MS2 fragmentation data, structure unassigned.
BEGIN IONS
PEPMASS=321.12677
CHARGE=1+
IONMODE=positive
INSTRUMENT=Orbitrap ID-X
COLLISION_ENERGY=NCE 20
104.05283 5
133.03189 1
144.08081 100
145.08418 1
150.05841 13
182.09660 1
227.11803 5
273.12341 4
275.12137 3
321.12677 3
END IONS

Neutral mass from [M+H]+: 321.12677 - 1.0073 = 320.1195 Da.
How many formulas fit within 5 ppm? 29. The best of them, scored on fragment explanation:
C16H20N2O3S +0.1 ppm, 99%
C10H21N6O2PS +3.3 ppm, 93%
C9H17FN8O2S +4.9 ppm, 93%
Record: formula C16H20N2O3S; mass accuracy +0.1 ppm; RDBE 8; chosen by fragment support.
Fragment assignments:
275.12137 C15H19N2OS+, loss of formic acid (or H2O + CO) (CH2O2)
273.12341 C15H17N2O3+, loss of methanethiol (CH4S)
227.11803 C14H15N2O+, loss of C2H6O2S
150.05841 C5H12NO2S+, loss of C11H9NO
144.08081 C10H10N+, loss of C6H11NO3S
104.05283 C4H10NS+, loss of C12H11NO3
Into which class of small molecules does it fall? Organic acids and derivatives > Carboxylic acids and derivatives
The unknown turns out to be N-[(2-methyl-1H-indol-3-yl)acetyl]-L-methionine; its formula is C16H20N2O3S and its SMILES is CSCCC(NC(=O)Cc1c(C)[nH]c2ccccc12)C(=O)O.
Some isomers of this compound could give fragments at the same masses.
